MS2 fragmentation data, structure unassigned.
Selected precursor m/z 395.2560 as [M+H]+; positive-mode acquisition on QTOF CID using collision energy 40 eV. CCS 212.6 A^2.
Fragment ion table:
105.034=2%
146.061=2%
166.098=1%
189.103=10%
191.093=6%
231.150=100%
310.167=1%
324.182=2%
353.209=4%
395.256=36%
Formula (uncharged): C22H30N6O. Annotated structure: CC(C)N1CCN(c2ccc(C(=O)Nc3cncnc3N3CCCC3)cc2)CC1.
